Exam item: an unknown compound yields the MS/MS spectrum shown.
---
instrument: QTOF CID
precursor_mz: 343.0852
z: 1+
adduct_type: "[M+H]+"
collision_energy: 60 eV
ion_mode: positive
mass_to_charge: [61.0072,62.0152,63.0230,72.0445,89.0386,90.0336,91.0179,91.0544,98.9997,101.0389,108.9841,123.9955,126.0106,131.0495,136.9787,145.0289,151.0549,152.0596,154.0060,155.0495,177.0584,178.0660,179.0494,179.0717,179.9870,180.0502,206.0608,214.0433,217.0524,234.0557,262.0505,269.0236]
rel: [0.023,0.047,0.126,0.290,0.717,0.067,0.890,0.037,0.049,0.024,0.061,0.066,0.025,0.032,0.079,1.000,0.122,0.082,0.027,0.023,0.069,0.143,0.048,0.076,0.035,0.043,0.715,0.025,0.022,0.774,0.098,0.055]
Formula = C18H15ClN2O3
Smiles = CN(C)C(=O)c1ccc(Cl)c(NC(=O)c2cc3ccccc3o2)c1
Name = N-[2-chloro-5-(dimethylcarbamoyl)phenyl]-1-benzofuran-2-carboxamide
